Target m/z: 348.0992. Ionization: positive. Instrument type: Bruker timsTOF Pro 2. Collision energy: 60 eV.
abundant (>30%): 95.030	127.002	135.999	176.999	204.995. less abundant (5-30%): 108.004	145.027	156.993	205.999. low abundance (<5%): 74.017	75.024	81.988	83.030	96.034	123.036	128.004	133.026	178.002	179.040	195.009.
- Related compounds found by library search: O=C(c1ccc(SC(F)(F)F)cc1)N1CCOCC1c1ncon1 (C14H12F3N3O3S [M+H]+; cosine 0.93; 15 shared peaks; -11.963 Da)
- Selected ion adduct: [M+H]+
- Molecular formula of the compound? C14H16F3N3O2S
- Which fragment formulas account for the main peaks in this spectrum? 176.999 C7H4F3S+
- Putative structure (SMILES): c1(C(=O)N2CCCN(C(N)=O)CC2)ccc(SC(F)(F)F)cc1
